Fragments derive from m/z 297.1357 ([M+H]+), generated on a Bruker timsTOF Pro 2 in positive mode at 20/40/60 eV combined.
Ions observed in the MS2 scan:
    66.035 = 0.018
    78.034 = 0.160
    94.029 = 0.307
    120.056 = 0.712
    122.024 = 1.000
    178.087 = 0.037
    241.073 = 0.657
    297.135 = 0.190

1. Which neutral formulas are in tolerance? C8H18ClFN8O (+2.7 ppm), C16H16N4O2 (+3.7 ppm), C10H18F2N4O4 (-4.0 ppm), C8H17F5N4O2 (+4.2 ppm); 30 CHNOPSFCl formulas within 10 ppm
2. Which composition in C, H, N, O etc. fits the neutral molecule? C16H16N4O2
3. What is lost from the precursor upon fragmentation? C4H8 (butene) to 241.073
4. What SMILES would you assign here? CC(C)COc1ncccc1-c1nc(-c2ccccn2)no1
